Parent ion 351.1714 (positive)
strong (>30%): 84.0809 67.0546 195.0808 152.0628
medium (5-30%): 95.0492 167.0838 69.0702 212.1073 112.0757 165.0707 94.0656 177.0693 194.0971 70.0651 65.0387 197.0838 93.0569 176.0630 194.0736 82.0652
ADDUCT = [M+H]+
CANDIDATE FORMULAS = C10H25ClF2N6O3 (-1.0 ppm), C15H27ClF4O2 (+1.6 ppm), C21H22N2O3 (+3.1 ppm), C18H26ClF3O (+4.8 ppm), C11H26N8OS2 (-8.5 ppm); 55 CHNOPSFCl formulas within 10 ppm
FORMULA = C21H22N2O3
FRAGMENTS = 212.1073 C14H14NO+; 195.0808 C14H11O+; 152.0628 C12H8+; 112.0757 C6H10NO+; 95.0492 C6H7O+; 84.0809 C5H10N+; 69.0702 C5H9+; 67.0546 C5H7+
GROUPS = amide; lactam; benzene ring
SMILES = O=C1CCCCC(C(=O)Nc2cccc(-c3ccc4c(c3)CCO4)c2)N1
INSTRUMENT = Bruker timsTOF Pro 2
COLLISION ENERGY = 60 eV
CCS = 193.8
